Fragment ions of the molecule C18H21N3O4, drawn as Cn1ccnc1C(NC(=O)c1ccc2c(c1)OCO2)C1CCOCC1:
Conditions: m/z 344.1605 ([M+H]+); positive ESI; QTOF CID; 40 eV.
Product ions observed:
(179.119, 42) = C10H15N2O+; (161.108, 27) = C10H13N2+; (151.124, 7) = C9H15N2+; (149.108, 100) = C9H13N2+; (149.024, 51) = C8H5O3+; (147.093, 7) = C9H11N2+; (96.068, 8) = C5H8N2+; (95.061, 10) = C5H7N2+
Collision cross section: 185.0
